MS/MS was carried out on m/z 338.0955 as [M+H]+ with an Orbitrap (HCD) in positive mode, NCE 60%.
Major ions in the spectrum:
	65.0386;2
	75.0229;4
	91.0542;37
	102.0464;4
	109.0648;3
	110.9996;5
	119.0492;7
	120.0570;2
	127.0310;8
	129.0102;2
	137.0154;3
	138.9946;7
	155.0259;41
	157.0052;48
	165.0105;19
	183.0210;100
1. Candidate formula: C17H17ClFNO3
2. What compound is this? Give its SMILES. OC(CNCc1cc(Cl)c2c(c1)OCCO2)c1ccccc1F
